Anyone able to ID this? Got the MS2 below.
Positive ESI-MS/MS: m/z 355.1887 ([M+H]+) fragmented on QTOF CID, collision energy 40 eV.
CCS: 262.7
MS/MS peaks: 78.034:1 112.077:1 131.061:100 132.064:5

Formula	C18H22N6O2
Smiles	Cn1ccnc(NCC2CN(Cc3cnc4ccccn34)CCO2)c1=O
